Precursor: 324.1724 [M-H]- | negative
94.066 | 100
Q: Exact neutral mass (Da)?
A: 325.1790
Q: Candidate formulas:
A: C19H23N3O2 (+2.0 ppm), C17H28NO3P (-3.1 ppm), C14H29FNO4P (-6.6 ppm); 27 CHNOPSFCl formulas within 10 ppm
Q: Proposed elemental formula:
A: C19H23N3O2
Q: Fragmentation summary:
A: 94.066 C6H8N-
Q: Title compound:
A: 2-ethyl-N-{[(2R,3S)-1-methyl-5-oxo-2-phenylpyrrolidin-3-yl]methyl}-1H-pyrrole-3-carboxamide
Q: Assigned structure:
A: CCc1[nH]ccc1C(=O)NCC1CC(=O)N(C)C1c1ccccc1
Q: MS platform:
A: Bruker timsTOF Pro 2
Q: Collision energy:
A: 40 eV
Q: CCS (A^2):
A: 181.8
